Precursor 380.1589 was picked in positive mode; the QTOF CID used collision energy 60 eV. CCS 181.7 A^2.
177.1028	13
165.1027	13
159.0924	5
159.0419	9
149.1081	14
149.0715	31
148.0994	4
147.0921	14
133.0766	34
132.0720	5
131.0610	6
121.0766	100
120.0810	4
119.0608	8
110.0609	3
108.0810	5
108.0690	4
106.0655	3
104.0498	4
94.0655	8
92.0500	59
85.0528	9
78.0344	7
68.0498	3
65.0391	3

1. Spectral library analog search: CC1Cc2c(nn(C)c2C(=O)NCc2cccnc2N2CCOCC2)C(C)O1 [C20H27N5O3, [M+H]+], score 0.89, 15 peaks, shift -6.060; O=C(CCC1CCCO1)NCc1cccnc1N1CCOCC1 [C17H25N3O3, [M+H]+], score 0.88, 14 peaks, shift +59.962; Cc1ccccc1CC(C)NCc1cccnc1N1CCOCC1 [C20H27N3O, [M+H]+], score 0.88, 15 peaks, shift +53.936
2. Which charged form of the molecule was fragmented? [M+H]+
3. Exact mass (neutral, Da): 379.1508
4. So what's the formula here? C19H20F3N3O2
5. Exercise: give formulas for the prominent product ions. 165.1027 C9H13N2O+; 159.0419 C8H6F3+; 149.0715 C8H9N2O+; 147.0921 C9H11N2+; 133.0766 C8H9N2+; 119.0608 C7H7N2+; 92.0500 C6H6N+; 85.0528 C4H7NO+
6. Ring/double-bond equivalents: 10
7. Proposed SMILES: O=C(Cc1cccc(C(F)(F)F)c1)NCc1cccnc1N1CCOCC1
